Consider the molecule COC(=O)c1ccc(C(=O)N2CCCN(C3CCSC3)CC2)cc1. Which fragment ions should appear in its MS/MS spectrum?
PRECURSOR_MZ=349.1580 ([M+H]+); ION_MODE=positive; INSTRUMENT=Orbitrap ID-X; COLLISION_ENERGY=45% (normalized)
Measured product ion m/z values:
INTENSE: 87.026 [C4H7S+], 163.039 [C9H7O3+]. MODERATE: 220.097 [C12H14NO3+], 44.979 [CHS+]. FAINT: 135.044 [C8H7O2+], 85.010 [C4H5S+], 263.139 [C14H19N2O3+], 142.068 [C7H12NS+].
